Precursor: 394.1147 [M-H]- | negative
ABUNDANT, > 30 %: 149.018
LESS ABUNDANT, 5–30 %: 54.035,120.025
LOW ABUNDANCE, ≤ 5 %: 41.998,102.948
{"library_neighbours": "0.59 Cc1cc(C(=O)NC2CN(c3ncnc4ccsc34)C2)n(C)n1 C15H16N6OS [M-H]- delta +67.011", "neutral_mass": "395.1216", "candidate_formulas": "C20H18FN5OS (+0.9 ppm), C14H25F4NO3S2 (+2.0 ppm), C12H23F2NO11 (-4.9 ppm); 72 CHNOPSFCl formulas within 5 ppm", "formula": "C20H18FN5OS", "fragments": "149.018 C7H5N2S-, 54.035 C3H4N-", "diagnostic_ions": "41.998 = cyanate", "smiles": "Cn1nc(-c2ccc(F)cc2)cc1C(=O)NCCn1ccc(-c2ccsc2)n1", "instrument": "Orbitrap ID-X", "collision_energy": "NCE 60"}
